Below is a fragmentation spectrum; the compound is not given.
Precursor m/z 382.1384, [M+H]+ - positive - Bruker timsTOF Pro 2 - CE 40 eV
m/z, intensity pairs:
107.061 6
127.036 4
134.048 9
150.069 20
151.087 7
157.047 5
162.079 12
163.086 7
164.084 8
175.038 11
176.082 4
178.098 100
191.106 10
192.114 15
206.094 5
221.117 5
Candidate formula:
C18H18F3N3O3
SMILES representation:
CCn1cnc2c(c1=O)CCN(C(=O)COc1cccc(C(F)(F)F)c1)C2
